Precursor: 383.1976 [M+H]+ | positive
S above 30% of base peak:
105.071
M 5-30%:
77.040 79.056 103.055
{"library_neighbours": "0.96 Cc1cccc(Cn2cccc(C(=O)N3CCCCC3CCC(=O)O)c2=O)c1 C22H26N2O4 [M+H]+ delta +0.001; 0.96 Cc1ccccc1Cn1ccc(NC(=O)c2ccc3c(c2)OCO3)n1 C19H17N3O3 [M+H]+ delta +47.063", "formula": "C22H26N2O4", "smiles": "C(=O)(O)CCC1CCCN(C(=O)c2cccn(Cc3cccc(C)c3)c2=O)C1", "name": "3-(1-{1-[(3-methylphenyl)methyl]-2-oxo-1,2-dihydropyridine-3-carbonyl}piperidin-3-yl)propanoic acid", "instrument": "Bruker timsTOF Pro 2", "collision_energy": "60 eV", "ccs": "193.5"}
